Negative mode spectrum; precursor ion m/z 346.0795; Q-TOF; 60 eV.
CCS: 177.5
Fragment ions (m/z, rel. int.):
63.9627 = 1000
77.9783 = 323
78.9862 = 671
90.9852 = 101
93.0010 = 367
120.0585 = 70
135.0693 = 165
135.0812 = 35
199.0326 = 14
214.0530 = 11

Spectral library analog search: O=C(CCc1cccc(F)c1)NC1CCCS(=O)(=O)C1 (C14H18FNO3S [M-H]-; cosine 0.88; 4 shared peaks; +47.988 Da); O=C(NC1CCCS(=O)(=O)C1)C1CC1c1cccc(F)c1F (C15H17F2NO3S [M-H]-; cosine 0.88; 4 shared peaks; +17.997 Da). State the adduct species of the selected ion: [M-H]-. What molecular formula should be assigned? C14H21NO5S2. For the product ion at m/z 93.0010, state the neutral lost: C12H15NO3S. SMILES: COc1cc(C)c(S(=O)(=O)NC2CCCS(=O)(=O)C2)c(C)c1.
